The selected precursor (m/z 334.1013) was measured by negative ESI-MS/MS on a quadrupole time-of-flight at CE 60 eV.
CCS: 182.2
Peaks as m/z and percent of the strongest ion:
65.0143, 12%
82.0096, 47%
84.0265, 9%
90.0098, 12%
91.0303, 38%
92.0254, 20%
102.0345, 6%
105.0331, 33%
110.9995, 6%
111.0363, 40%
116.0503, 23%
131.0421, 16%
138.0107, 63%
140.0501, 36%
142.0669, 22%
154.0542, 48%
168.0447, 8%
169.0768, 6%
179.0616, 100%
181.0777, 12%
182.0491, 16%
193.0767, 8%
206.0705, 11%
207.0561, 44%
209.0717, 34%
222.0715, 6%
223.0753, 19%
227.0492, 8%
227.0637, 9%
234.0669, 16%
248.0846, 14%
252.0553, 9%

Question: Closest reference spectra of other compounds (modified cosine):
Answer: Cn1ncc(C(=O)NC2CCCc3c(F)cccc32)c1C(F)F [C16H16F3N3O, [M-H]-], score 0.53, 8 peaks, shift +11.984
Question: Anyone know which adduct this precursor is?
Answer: [M-H]-
Question: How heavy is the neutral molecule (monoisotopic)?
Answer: 335.1081
Question: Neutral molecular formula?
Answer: C16H15F2N3O3
Question: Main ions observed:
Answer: 207.0561 C13H7N2O-; 140.0501 C10H6N-; 138.0107 C5HFN3O-; 111.0363 C5H4FN2-; 91.0303 C5H3N2-
Question: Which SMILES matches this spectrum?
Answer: Cn1ncc(C(=O)Nc2ccc(C3CC3C(=O)O)cc2)c1C(F)F
